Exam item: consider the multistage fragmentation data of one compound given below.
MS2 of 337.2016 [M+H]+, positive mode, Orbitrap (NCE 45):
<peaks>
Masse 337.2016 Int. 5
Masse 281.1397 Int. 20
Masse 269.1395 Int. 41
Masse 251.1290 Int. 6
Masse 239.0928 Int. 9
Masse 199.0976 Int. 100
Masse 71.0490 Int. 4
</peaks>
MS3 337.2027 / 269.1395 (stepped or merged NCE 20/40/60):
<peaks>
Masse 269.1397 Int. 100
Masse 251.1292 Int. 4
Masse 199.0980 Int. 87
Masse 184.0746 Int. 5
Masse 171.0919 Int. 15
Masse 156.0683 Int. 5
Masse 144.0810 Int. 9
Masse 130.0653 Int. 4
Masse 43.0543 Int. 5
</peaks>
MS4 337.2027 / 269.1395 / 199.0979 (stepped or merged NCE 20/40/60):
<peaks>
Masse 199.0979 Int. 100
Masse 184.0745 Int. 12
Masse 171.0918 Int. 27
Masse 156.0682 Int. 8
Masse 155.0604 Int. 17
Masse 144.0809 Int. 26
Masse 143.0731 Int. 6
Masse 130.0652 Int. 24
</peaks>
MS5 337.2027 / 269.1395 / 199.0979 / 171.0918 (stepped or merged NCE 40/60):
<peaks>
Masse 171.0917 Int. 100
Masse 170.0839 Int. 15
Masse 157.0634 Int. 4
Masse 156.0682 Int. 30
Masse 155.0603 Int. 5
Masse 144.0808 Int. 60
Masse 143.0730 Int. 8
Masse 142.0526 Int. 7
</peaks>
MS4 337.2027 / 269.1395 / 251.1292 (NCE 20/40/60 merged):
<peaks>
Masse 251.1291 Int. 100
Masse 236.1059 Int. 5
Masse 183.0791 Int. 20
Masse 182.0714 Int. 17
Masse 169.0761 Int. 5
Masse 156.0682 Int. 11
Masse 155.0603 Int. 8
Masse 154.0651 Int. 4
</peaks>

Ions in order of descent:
C20H25N4O+, minus C5H8 gives C15H17N4O+, minus C4H6O gives C11H11N4+, minus N2 gives C11H11N2+
C20H25N4O+, minus C5H8 gives C15H17N4O+, minus H2O gives C15H15N4+
formula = C20H24N4O
smiles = C1(Nc2nc3cc(C)ccc3cc2-c2noc(CCC)n2)CCCC1
name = N-cyclopentyl-7-methyl-3-(5-propyl-1,2,4-oxadiazol-3-yl)quinolin-2-amine
